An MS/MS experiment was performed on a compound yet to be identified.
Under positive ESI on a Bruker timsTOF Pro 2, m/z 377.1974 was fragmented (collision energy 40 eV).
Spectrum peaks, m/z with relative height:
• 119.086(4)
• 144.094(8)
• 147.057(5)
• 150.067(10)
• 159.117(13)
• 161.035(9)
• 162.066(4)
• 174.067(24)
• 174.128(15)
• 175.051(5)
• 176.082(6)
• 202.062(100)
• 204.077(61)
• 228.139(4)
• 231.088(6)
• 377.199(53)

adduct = [M+H]+
fragments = 204.077 C10H10N3O2+, 202.062 C10H8N3O2+, 174.128 C12H16N+, 174.067 C9H8N3O+, 159.117 C12H15+
formula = C22H24N4O2
groups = amide; benzene ring; pyridine; pyrrolidine; pyrazole
smiles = Cc1ccc(C2CCN(C(=O)c3ccc(=O)n(-c4cnn(C)c4)c3)C2)c(C)c1
